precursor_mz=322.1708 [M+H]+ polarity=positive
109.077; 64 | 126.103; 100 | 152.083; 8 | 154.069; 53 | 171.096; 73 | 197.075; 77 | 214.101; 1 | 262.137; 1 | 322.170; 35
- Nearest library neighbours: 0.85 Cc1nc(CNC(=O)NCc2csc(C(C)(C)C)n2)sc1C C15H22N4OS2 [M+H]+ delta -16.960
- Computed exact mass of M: 321.1623
- What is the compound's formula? C15H23N5OS
- Assigned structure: CCc1cc(CNC(=O)NCc2csc(C(C)(C)C)n2)[nH]n1
- Identify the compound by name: 1-[(2-tert-butyl-1,3-thiazol-4-yl)methyl]-3-[(3-ethyl-1H-pyrazol-5-yl)methyl]urea
- Instrument: Bruker timsTOF Pro 2
- CE: 20 eV
- Collision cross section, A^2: 180.8
